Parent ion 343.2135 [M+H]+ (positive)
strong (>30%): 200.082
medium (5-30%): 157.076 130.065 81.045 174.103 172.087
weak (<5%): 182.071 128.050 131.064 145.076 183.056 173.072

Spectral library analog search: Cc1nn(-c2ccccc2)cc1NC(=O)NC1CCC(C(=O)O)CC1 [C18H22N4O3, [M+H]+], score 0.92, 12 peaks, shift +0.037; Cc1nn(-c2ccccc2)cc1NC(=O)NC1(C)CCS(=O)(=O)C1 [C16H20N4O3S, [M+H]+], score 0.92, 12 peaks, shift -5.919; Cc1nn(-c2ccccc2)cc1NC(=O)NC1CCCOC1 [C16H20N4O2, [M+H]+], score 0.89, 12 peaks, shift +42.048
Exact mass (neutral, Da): 342.2056
Predicted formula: C19H26N4O2
Enter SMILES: Cc1nn(-c2ccccc2)cc1NC(=O)NC1CC(C)(C)OC1(C)C
Instrument: Bruker timsTOF Pro 2
Collision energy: 40 eV
Collision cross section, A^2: 198.1
